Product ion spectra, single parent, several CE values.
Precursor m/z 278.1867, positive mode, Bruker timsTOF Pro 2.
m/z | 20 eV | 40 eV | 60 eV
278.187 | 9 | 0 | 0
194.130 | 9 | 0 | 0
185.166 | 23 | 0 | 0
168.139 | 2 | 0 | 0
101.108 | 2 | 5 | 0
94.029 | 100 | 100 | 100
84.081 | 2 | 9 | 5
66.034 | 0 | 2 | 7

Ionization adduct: [M+H]+. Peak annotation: 185.166 C10H21N2O+, 94.029 C5H4NO+. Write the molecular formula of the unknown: C15H23N3O2. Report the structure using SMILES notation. CC(C)CC(=O)N1CCC(NC(=O)c2cc[nH]c2)CC1.
